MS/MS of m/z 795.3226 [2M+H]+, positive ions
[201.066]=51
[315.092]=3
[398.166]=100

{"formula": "C20H23N5O2S", "rdbe": "12", "instrument": "Bruker timsTOF Pro 2", "collision_energy": "stepped 20/40/60 eV", "ccs": "287.6"}
